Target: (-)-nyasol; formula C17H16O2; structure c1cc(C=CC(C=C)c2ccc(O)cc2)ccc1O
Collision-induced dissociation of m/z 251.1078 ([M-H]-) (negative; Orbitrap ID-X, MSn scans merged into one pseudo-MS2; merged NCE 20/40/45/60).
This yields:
>30%: 93.034 [C6H5O-], 235.076, 251.107 [C17H15O2-]
5-30%: 119.050 [C8H7O-], 143.050, 157.066 [C11H9O-], 206.073 [C15H10O-], 236.083
